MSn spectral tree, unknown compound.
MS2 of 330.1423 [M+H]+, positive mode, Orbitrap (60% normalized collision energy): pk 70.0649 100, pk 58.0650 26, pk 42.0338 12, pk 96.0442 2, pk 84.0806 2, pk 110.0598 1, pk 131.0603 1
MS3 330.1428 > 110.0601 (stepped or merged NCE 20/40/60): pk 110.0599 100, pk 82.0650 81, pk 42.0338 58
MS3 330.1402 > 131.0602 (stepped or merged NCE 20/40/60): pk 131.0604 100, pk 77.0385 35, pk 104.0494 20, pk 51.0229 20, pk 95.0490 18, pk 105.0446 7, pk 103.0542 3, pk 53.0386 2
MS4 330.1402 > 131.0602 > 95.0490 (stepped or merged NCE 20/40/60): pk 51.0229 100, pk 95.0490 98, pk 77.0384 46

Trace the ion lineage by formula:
C15H19F3N3O2+ -(C9H11F3N2O)-> C6H8NO+
C15H19F3N3O2+ -(C7H12F3NO2)-> C8H7N2+
{"formula": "C15H18F3N3O2", "smiles": "CN1CC(CN2CC(Oc3ccnc(C(F)(F)F)c3)C2)CC1=O"}
